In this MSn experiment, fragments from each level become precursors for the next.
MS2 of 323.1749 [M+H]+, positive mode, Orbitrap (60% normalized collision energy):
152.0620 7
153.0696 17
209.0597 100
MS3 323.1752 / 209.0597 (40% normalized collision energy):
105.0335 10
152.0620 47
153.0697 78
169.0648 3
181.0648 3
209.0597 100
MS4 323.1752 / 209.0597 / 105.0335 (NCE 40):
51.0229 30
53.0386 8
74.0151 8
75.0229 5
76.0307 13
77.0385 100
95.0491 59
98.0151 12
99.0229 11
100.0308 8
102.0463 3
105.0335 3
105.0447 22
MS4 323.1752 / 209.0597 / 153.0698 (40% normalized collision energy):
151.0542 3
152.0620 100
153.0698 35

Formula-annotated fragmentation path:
C20H23N2O2+, minus C6H14N2 gives C14H9O2+, minus C7H4O gives C7H5O+
C20H23N2O2+, minus C6H14N2 gives C14H9O2+, minus C2O2 gives C12H9+
1. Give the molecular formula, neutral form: C20H22N2O2
2. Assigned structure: CCN1CCN(C(=O)c2ccccc2C(=O)c2ccccc2)CC1
